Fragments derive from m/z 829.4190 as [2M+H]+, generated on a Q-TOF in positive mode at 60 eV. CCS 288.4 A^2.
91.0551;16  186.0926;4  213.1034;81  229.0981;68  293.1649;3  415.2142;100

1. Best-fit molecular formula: C25H26N4O2
2. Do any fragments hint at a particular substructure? 91.0551 = benzyl/tropylium
3. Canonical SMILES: Cc1nn(Cc2ccccc2)c(C)c1C(=O)N1CCC(c2nc3ccccc3o2)CC1
